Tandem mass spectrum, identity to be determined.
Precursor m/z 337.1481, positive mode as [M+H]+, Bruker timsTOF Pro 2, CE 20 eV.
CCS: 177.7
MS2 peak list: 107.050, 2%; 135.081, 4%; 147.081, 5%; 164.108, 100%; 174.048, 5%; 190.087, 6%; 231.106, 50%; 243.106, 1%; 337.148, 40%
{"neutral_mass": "336.1398", "precursor_ion": "C16H19F2N4O2+", "formula": "C16H18F2N4O2", "groups": "urea; benzene ring; pyrazole", "smiles": "CC1COc2ccccc2CN1C(=O)Nc1cnn(CC(F)F)c1"}
